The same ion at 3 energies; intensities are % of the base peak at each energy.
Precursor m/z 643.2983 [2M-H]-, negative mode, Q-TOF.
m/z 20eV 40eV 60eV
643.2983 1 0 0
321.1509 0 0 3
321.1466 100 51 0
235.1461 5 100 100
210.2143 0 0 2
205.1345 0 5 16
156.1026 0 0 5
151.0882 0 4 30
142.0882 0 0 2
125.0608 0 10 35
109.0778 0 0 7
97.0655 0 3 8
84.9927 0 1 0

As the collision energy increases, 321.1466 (C16H21N2O5-) gives way to 235.1461 (C13H19N2O2-) as the dominant ion.
{"fragments": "321.1466 C16H21N2O5-; 235.1461 C13H19N2O2-; 205.1345 C12H17N2O-; 151.0882 C8H11N2O-; 125.0608 C7H9O2-", "formula": "C16H22N2O5", "smiles": "O=C(O)c1cc(C2CCN(C(=O)CC3CCCCO3)CC2)no1"}
